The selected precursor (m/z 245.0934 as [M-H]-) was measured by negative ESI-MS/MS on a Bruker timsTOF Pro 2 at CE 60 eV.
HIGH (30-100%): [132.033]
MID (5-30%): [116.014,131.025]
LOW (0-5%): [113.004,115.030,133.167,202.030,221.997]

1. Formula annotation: C13H14N2O3
2. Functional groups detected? amide, phenol, nitrile, benzene ring
3. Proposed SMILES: N#Cc1ccc(O)c(NC(=O)C2CCCOC2)c1
4. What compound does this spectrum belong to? N-(5-cyano-2-hydroxyphenyl)oxane-3-carboxamide
